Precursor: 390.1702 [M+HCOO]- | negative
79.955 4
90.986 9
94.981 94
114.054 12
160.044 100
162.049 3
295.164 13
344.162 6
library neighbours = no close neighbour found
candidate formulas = C15H27N3O4S (-0.7 ppm), C23H23NO2 (-2.6 ppm), C17H29Cl2N3 (-5.4 ppm); 48 CHNOPSFCl formulas within 10 ppm
formula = C15H27N3O4S
fragments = 344.162 C15H26N3O4S-; 160.044 C6H10NO2S-; 90.986 C2H3O2S-; 79.955 O3S-
neutral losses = CH2O2 (formic acid from the adduct) to 344.162
groups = sulfone; tertiary amine; urea; morpholine; pyrrolidine
smiles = CC(C)(CNC(=O)N1CC2CCS(=O)(=O)C2C1)N1CCOCC1
instrument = Bruker timsTOF Pro 2
collision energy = 40 eV
ccs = 191.9
